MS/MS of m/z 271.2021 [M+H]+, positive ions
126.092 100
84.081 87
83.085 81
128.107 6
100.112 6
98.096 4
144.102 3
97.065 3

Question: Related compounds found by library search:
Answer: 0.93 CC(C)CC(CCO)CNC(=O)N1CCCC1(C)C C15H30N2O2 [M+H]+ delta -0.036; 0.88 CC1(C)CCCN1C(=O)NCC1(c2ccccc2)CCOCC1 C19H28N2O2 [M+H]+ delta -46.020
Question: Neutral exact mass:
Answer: 270.1943
Question: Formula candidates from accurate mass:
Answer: C14H26N2O3 (+1.8 ppm), C12H23FN6 (-7.4 ppm), C7H23FN8O2 (+7.5 ppm), C14H26F4 (-8.3 ppm)
Question: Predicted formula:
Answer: C14H26N2O3
Question: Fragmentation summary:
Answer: 126.092 C7H12NO+; 84.081 C5H10N+; 83.085 C6H11+
Question: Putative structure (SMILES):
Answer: CCC(CC)(CNC(=O)N1CCCC1(C)C)C(=O)O
Question: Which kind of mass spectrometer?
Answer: Bruker timsTOF Pro 2
Question: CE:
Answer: 40 eV
Question: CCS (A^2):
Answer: 164.8
